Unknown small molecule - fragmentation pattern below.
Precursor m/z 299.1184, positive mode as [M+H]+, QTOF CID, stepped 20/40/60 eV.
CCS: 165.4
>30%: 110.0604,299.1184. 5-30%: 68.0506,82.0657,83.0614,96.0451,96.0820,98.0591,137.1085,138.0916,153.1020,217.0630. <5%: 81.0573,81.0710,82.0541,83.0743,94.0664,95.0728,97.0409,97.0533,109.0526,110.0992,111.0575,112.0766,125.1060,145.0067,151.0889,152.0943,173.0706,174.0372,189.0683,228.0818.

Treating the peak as [M+H]+ leaves a neutral of 299.1184 - 1.0073 = 298.1111 Da.
Formula: C12H18N4O3S, +3.9 ppm, RDBE 6 (one of 40 candidates at 10 ppm).
Product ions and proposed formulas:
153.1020 C8H13N2O+, loss of C4H6N2O2S
138.0916 C8H12NO+, loss of C4H7N3O2S
137.1085 C8H13N2+, loss of C4H6N2O3S
110.0604 C6H8NO+, loss of C6H11N3O2S
96.0820 C6H10N+, loss of C6H9N3O3S
Compound: (4aR,7aS)-6-methyl-1-[(1-methyl-1H-pyrazol-5-yl)sulfonyl]-octahydro-1H-pyrrolo[3,4-b]pyridin-5-one. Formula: C12H18N4O3S. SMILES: CN1CC2C(CCCN2S(=O)(=O)c2ccnn2C)C1=O.
